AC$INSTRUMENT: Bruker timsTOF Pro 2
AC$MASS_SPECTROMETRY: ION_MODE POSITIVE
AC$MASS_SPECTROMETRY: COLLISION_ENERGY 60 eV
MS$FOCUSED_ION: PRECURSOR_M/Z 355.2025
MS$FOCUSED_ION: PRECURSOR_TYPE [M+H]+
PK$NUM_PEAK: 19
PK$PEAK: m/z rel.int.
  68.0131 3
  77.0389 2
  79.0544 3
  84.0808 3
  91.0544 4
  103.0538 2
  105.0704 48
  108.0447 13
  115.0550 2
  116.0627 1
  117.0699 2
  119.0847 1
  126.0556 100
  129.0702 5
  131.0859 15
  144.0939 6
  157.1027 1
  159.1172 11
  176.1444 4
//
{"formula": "C21H26N2O3", "smiles": "Cc1ccc(C2CCCCN2C(=O)CCn2c(C)cc(O)cc2=O)cc1"}
